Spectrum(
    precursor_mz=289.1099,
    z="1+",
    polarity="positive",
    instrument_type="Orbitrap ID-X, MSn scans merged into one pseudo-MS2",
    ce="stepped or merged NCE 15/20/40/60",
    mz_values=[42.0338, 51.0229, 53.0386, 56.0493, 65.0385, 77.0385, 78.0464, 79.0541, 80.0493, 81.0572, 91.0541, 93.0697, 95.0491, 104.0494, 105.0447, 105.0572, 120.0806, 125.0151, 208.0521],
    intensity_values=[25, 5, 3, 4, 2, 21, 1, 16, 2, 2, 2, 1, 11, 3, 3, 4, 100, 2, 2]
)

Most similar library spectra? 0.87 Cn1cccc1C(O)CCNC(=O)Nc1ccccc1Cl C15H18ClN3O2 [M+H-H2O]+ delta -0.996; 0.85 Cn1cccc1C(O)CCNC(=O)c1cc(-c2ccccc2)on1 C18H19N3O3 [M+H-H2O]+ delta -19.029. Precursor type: [M+H-H2O]+. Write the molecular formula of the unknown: C16H19ClN2O2. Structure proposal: c1(CC(=O)NCCC(O)c2cccn2C)ccccc1Cl.
